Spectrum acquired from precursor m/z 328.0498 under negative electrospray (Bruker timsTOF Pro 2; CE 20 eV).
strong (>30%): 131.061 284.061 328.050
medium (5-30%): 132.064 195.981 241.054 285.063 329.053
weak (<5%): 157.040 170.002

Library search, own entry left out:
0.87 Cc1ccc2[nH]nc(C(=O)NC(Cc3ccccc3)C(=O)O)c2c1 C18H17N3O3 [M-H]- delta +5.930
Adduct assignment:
[M-H]-
Formula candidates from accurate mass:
C16H12ClN3O3 (+1.1 ppm), C15H17Cl2NO3 (-4.5 ppm), C9H16F5NO2S2 (+8.6 ppm); 82 CHNOPSFCl formulas within 10 ppm
State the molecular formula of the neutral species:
C16H12ClN3O3
What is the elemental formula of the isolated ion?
C16H11ClN3O3-
What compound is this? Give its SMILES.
O=C(Cc1n[nH]c2ccccc12)Nc1cc(Cl)cc(C(=O)O)c1
Name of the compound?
3-chloro-5-[2-(1H-indazol-3-yl)acetamido]benzoic acid
